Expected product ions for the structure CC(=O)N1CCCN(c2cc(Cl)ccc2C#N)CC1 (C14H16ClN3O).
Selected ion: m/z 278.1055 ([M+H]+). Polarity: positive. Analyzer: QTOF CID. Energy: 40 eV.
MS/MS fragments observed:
LESS ABUNDANT, 5-30% | 84.0803, 144.0685, 164.0265, 167.0368, 172.0999, 219.0687, 191.0372, 158.0836, 207.0680, 132.0687
ABUNDANT, 30-100% | 179.0378, 165.0219, 193.0535, 236.0953, 208.0643
Ion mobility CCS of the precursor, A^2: 159.1
